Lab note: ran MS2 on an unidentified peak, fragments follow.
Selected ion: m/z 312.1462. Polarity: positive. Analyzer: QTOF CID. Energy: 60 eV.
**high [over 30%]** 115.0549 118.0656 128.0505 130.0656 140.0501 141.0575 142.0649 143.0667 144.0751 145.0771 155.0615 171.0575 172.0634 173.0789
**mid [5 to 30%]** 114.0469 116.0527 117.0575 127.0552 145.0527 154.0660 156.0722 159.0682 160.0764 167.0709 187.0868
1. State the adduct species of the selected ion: [M+H]+
2. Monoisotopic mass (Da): 311.1382
3. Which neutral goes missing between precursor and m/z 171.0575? C6H11N3O
4. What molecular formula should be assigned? C16H17N5O2
5. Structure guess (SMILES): COc1cc(CNC(=O)C(C)n2cncn2)c2ccccc2n1
